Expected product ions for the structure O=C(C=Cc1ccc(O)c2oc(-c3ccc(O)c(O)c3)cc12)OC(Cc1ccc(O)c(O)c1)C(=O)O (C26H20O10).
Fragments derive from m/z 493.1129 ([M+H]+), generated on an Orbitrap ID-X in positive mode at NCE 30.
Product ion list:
{"peakList": [
  {"mz": 313.0715, "intensity": 3.0, "ann": "C17H13O6+"},
  {"mz": 295.0606, "intensity": 100.0, "ann": "C17H11O5+"},
  {"mz": 277.0497, "intensity": 4.4, "ann": "C17H9O4+"},
  {"mz": 271.0605, "intensity": 9.9},
  {"mz": 267.0648, "intensity": 3.8, "ann": "C16H11O4+"},
  {"mz": 253.0496, "intensity": 14.8},
  {"mz": 249.0549, "intensity": 5.9, "ann": "C16H9O3+"},
  {"mz": 225.0547, "intensity": 6.4, "ann": "C14H9O3+"},
  {"mz": 181.0494, "intensity": 31.2, "ann": "C9H9O4+"},
  {"mz": 163.0388, "intensity": 9.6, "ann": "C9H7O3+"},
  {"mz": 139.0386, "intensity": 37.3},
  {"mz": 135.0801, "intensity": 15.0},
  {"mz": 135.0437, "intensity": 17.6, "ann": "C8H7O2+"},
  {"mz": 119.0852, "intensity": 36.5}
]}
